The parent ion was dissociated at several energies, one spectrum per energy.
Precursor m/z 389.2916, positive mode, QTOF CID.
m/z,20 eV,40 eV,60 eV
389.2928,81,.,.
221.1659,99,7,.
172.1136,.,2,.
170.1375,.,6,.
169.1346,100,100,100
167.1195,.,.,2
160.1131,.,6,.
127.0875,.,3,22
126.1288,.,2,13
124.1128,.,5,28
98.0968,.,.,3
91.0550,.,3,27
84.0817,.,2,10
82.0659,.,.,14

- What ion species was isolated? [M+H]+
- Annotate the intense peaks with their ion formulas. 221.1659 C13H21N2O+, 169.1346 C9H17N2O+, 127.0875 C6H11N2O+, 126.1288 C8H16N+, 124.1128 C8H14N+, 91.0550 C7H7+, 82.0659 C5H8N+
- Proposed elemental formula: C22H36N4O2
- Compound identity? 1-[(1-benzyl-3-hydroxypyrrolidin-3-yl)methyl]-1-methyl-3-[(1-propylpyrrolidin-3-yl)methyl]urea
- Annotated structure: N1(Cc2ccccc2)CCC(O)(CN(C)C(=O)NCC2CCN(CCC)C2)C1
